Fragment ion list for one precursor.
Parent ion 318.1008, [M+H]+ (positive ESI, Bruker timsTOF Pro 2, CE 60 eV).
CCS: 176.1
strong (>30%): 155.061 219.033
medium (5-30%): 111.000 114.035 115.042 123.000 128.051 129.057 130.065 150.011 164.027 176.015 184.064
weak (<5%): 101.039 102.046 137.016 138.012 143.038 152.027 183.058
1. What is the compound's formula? C16H16ClN3O2
2. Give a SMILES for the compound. Cc1cc(C(=O)N2CCC23COC3)nn1-c1ccc(Cl)cc1
